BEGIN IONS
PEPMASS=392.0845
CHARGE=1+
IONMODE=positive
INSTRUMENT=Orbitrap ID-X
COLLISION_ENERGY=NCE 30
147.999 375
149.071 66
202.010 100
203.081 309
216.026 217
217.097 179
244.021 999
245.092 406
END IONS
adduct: [M+H]+
neutral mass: 391.0773
precursor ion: C16H18N5O3S2+
fragments: 245.092 C13H13N2O3+, 217.097 C12H13N2O2+, 216.026 C7H10N3OS2+, 203.081 C11H11N2O2+, 147.999 C3H6N3S2+
formula: C16H17N5O3S2
rdbe: 11
groups: amide, methoxy, thioether, benzene ring
smiles: COc1ccccc1-c1noc(CCCC(=O)Nc2nnc(SC)s2)n1
name: 4-[3-(2-methoxyphenyl)-1,2,4-oxadiazol-5-yl]-N-[5-(methylsulfanyl)-1,3,4-thiadiazol-2-yl]butanamide
